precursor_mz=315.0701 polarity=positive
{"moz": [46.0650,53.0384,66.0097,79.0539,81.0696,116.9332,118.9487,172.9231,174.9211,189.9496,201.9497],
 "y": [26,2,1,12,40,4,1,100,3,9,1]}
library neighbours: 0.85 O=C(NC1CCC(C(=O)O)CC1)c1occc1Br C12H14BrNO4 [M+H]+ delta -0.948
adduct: [M+H]+
formula: C13H19BrN2O2
fragments: 189.9496 C5H5BrNO2+, 172.9231 C5H2BrO2+, 116.9332 C3H2Br+, 81.0696 C6H9+, 79.0539 C6H7+, 46.0650 C2H8N+
smiles: o1c(Br)ccc1C(=O)NCC1(N(C)C)CCCC1
instrument: Orbitrap ID-X
collision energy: NCE 60
